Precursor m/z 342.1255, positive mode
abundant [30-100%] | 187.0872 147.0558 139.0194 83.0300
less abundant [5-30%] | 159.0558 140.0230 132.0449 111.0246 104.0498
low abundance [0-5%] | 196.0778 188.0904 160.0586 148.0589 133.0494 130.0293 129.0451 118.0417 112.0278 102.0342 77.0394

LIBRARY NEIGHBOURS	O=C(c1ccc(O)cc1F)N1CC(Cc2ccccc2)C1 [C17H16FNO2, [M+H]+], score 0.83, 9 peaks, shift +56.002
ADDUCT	[M+H]+
CANDIDATE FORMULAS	C18H16FN3O3 (+1.9 ppm), C11H24N3O5PS (+2.3 ppm), C12H17FN7O2P (+4.9 ppm), C18H16F5N (-6.1 ppm), C11H21FN3O6P (+8.9 ppm); 65 CHNOPSFCl formulas within 10 ppm
FORMULA	C18H16FN3O3
FRAGMENTS	159.0558 C9H7N2O+, 147.0558 C8H7N2O+, 139.0194 C7H4FO2+, 132.0449 C8H6NO+, 111.0246 C6H4FO+, 83.0300 C5H4F+
SMILES	CC(Cn1ncc2ccccc2c1=O)NC(=O)c1ccc(F)cc1O
INSTRUMENT	Bruker timsTOF Pro 2
COLLISION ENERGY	60 eV
CCS	176.5
